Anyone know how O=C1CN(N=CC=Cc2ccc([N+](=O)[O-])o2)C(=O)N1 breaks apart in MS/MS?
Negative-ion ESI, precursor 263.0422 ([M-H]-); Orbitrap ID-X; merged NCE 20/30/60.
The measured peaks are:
strong (>30%): 41.998 [CNO-]
medium (5-30%): 45.993 [NO2-] 99.019 [C3H3N2O2-] 263.041 [C10H7N4O5-]
weak (<5%): 173.035 [C9H5N2O2-] 178.025 [C7H4N3O3-] 220.035 [C9H6N3O4-]
